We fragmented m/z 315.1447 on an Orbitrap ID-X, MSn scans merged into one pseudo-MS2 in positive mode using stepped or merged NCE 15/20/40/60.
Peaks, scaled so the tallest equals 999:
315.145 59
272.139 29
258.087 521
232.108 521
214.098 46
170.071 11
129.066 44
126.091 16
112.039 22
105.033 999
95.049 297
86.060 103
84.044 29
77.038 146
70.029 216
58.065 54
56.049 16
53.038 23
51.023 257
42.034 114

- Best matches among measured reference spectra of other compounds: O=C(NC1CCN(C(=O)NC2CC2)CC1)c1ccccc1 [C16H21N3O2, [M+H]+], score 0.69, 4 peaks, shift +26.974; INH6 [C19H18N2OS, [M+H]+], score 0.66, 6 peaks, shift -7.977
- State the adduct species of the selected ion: [M+H]+
- What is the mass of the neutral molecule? 314.1379
- Formula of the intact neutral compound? C16H18N4O3
- Can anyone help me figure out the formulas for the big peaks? 258.087 C13H12N3O3+, 232.108 C12H14N3O2+, 51.023 C4H3+
- Best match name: N-cyclopropyl-2-(5-phenyl-1,2,4-oxadiazol-3-yl)morpholine-4-carboxamide
- Putative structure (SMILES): O=C(NC1CC1)N1CCOC(c2noc(-c3ccccc3)n2)C1
